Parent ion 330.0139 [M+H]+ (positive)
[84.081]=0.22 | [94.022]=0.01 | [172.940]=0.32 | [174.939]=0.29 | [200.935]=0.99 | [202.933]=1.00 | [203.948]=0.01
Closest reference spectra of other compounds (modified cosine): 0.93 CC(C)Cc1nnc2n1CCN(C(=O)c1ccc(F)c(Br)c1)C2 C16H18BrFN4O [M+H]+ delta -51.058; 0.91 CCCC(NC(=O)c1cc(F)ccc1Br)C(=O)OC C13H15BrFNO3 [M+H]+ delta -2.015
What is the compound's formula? C13H13BrFNO3
Top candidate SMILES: O=C(O)C1CCCCN1C(=O)c1ccc(Br)c(F)c1
Instrument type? Bruker timsTOF Pro 2
Energy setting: 40 eV
Collision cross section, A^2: 163.2
